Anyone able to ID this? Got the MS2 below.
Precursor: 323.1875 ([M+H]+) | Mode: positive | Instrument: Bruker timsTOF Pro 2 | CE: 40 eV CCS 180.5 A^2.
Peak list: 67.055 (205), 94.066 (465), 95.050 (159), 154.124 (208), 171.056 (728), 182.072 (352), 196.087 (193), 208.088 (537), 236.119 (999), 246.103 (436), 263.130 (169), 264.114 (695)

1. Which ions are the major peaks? 264.114 C16H14N3O+, 246.103 C16H12N3+, 236.119 C15H14N3+, 208.088 C13H10N3+, 94.066 C6H8N+
2. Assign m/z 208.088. C13H10N3+
3. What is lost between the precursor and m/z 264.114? C3H9N
4. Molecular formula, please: C19H22N4O
5. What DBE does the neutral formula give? 11
6. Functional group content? amide; nitrile; benzene ring; pyridine; piperidine
7. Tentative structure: CCCNC(=O)C1CCCN(c2cc(C#N)c3ccccc3n2)C1
